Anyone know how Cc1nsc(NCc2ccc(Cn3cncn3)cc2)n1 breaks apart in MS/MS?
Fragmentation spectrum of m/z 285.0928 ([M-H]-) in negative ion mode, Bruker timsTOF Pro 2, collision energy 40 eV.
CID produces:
big peaks (above 30% of base peak): [68.026 / 212.094 / 143.061]
CCS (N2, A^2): 174.1
